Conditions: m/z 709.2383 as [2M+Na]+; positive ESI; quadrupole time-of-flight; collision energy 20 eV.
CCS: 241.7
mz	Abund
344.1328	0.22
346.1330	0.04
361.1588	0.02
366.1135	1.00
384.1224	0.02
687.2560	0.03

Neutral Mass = 343.1242
Formula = C19H21NO3S
Precursor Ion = C38H42N2NaO6S2+
